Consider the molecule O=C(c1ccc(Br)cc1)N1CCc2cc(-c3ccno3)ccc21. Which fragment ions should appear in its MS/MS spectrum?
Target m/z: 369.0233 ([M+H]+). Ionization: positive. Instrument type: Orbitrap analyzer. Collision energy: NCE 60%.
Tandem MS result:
94.041 58
154.949 23 C6H4Br+
172.959 151
182.944 999 C7H4BrO+
